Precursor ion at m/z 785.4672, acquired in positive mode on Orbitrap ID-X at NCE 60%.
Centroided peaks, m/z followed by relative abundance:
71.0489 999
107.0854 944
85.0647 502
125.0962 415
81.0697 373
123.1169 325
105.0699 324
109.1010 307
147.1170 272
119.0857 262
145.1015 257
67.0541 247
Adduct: [M+H]+
Neutral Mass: 784.4609
Precursor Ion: C41H69O14+
Fragments: 107.0854 C8H11+; 85.0647 C5H9O+; 71.0489 C4H7O+
Formula: C41H68O14
Rdbe: 8
Class: Lipids and lipid-like molecules > Steroids and steroid derivatives > Steroidal glycosides
Groups: alcohol, glycoside, steroid-type tetracycle
Name: Astragaloside III
Smiles: CC(C)(O)C1CCC(C)(C2C(O)CC3(C)C4CC(O)C5C(C)(C)C(OC6OCC(O)C(O)C6OC6OC(CO)C(O)C(O)C6O)CCC56CC46CCC23C)O1
